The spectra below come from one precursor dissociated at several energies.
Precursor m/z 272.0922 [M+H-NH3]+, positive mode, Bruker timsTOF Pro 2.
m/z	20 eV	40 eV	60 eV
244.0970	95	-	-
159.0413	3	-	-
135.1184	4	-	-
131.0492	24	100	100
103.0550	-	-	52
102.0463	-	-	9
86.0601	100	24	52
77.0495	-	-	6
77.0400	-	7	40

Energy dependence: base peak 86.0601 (C4H8NO+) at low CE -> 131.0492 (C9H7O+) at high CE.
{"fragments": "244.0970 C14H14NO3+, 131.0492 C9H7O+, 103.0550 C8H7+, 86.0601 C4H8NO+, 77.0400 C6H5+", "formula": "C15H16N2O4", "smiles": "NC(=O)C1COCCN1C(=O)Cc1coc2ccccc12"}
